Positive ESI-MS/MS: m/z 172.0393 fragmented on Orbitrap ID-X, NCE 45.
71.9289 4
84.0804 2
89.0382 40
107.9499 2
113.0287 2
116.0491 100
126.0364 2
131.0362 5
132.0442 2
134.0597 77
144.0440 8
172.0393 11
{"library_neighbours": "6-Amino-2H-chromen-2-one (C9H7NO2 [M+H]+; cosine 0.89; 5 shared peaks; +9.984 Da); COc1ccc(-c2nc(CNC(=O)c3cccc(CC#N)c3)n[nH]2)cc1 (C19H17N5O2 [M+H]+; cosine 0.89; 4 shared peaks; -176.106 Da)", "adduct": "[M+H-H2O]+", "formula": "C10H7NO3", "fragments": "144.0440 C9H6NO+; 116.0491 C8H6N+", "rdbe": "8", "name": "8-hydroxyquinoline-7-carboxylic acid", "smiles": "c1(C(=O)O)ccc2cccnc2c1O"}
